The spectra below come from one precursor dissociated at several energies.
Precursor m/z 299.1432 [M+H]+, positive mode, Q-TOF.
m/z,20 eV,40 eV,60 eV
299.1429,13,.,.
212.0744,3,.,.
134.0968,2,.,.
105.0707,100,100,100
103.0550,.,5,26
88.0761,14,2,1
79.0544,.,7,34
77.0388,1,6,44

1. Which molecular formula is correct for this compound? C14H22N2O3S
2. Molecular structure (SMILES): Cc1ccccc1CNCCS(=O)(=O)N1CCOCC1
3. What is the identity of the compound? [(2-methylphenyl)methyl][2-(morpholine-4-sulfonyl)ethyl]amine
